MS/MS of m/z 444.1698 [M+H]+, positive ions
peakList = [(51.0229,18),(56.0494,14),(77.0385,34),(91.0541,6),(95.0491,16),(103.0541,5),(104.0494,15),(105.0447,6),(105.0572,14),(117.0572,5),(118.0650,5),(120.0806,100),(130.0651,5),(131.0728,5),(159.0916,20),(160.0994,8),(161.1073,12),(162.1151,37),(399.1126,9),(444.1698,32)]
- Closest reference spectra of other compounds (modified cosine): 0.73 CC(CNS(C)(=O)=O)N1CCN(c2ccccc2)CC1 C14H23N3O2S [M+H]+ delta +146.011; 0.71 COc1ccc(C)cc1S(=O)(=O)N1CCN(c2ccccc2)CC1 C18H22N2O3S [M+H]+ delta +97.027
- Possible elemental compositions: C21H25N5O4S (-0.5 ppm), C15H24F3N5O7 (-0.6 ppm), C22H31Cl2NO4 (-1.1 ppm), C14H30F4N3O4PS (-1.2 ppm), C23H32Cl2FNS (+2.0 ppm); 101 CHNOPSFCl formulas within 5 ppm
- Chemical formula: C21H25N5O4S
- Which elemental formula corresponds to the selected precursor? C21H26N5O4S+
- Interpreted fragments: 162.1151 C10H14N2+, 159.0916 C10H11N2+, 120.0806 C8H10N+, 77.0385 C6H5+, 51.0229 C4H3+
- Are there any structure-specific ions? 77.0385 = phenyl
- Annotated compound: N,N-DIMETHYL-5-{5-METHYL-4-[(4-PHENYLPIPERAZIN-1-YL)SULFONYL]FURAN-2-YL}-1H-PYRAZOLE-4-CARBOXAMIDE
- Resolved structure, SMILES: Cc1oc(-c2[nH]ncc2C(=O)N(C)C)cc1S(=O)(=O)N1CCN(c2ccccc2)CC1
- MS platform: Orbitrap ID-X, MSn scans merged into one pseudo-MS2
- Collision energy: stepped or merged NCE 20/30/40/60
